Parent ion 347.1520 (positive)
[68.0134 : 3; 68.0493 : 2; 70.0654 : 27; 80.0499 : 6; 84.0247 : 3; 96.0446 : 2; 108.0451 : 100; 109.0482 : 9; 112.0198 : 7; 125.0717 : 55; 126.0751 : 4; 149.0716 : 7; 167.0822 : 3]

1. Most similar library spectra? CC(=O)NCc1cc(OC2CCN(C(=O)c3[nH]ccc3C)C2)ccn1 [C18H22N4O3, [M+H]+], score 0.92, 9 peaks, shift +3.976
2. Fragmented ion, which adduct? [M+H]+
3. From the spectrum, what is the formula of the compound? C17H19FN4O3
4. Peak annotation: 112.0198 C5H3FNO+, 80.0499 C5H6N+, 70.0654 C4H8N+
5. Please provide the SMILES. n1ccc(OC2CCN(C(=O)c3cc(F)c[nH]3)C2)cc1CNC(C)=O
6. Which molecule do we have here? N-[(4-{[1-(4-fluoro-1H-pyrrole-2-carbonyl)pyrrolidin-3-yl]oxy}pyridin-2-yl)methyl]acetamide
7. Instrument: Bruker timsTOF Pro 2
8. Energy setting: 60 eV
9. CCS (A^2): 187.1
